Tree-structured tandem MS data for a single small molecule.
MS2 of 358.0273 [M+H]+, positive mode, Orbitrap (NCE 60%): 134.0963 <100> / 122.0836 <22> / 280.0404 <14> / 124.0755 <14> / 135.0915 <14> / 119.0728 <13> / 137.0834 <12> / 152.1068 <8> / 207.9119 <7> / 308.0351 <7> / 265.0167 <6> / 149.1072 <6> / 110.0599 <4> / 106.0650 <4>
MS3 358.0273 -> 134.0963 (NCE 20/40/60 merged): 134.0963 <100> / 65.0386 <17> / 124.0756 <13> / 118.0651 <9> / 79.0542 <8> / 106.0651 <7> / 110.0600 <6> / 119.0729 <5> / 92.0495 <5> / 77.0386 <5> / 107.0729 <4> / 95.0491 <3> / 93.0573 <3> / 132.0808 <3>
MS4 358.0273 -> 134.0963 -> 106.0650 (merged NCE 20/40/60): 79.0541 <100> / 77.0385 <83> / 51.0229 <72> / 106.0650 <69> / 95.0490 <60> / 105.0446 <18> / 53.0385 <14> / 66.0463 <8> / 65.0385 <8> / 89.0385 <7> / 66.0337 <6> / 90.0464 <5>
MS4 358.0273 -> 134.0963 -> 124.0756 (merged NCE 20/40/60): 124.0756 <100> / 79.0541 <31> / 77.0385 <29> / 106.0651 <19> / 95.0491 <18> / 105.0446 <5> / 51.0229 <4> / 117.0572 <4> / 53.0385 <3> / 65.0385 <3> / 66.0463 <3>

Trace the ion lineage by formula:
C15H15Cl3N3O+ -(C6H3Cl3N2O)-> C9H12N+ -(C2H4)-> C7H8N+
FORMULA: C15H14Cl3N3O
SMILES: Cc1ccnc(C(C)C)c1NC(=O)c1cc(Cl)c(Cl)nc1Cl
